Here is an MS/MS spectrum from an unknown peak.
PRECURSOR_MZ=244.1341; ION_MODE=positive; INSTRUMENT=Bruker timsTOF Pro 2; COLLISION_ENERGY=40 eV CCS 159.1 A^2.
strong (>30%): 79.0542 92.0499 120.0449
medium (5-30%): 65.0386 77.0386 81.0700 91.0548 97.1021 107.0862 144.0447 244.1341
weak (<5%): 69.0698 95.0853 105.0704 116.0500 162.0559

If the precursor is [M+H-NH3]+, then M = 244.1341 + 16.0193 = 260.1534 Da.
My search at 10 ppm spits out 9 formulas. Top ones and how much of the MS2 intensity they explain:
C8H20N8S +0.8 ppm, 65%
C15H20N2O2 +3.4 ppm, 99%
C10H21ClN6 +6.7 ppm, 95%
C8H17FN8O +9.4 ppm, 97%
m/z 162.0559 fits C9H8NO2+ from C15H20N2O2 but has no sub-formula in C8H17FN8O.
Chosen: C15H20N2O2. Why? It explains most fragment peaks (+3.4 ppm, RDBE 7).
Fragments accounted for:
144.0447 C9H6NO+, loss of C6H12O
120.0449 C7H6NO+, loss of C8H12O
107.0862 C8H11+, loss of C7H7NO2
92.0499 C6H6N+, loss of C9H12O2
91.0548 C7H7+, loss of C8H11NO2
81.0700 C6H9+, loss of C9H9NO2
79.0542 C6H7+, loss of C9H11NO2
77.0386 C6H5+, loss of C9H13NO2; phenyl
65.0386 C5H5+, loss of C10H13NO2
In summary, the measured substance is NC(=O)c1ccccc1NC(=O)CCC1CCCC1, of composition C15H20N2O2.
